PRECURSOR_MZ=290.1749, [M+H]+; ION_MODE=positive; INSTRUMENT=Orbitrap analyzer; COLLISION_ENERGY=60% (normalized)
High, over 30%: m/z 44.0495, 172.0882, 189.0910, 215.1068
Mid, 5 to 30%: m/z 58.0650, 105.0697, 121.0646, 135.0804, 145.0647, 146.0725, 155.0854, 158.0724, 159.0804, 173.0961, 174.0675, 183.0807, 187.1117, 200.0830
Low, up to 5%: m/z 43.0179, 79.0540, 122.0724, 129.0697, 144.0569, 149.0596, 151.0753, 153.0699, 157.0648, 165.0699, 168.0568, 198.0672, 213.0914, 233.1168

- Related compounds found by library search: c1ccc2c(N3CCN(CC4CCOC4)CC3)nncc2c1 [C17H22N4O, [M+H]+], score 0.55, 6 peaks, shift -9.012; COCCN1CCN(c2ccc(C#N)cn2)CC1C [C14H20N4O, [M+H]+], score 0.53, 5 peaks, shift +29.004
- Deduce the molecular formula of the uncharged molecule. C17H23NO3
- Natural-product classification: Alkaloids / Tyrosine alkaloids / Amarylidaceae alkaloids
- Which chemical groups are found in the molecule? alcohol, methoxy, tertiary amine, benzene ring
- Identify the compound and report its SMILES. COc1ccc2c3c1OC1CC(O)CCC31CCN(C)C2
- Identity: Lycoramine
- Most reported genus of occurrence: Lycoris
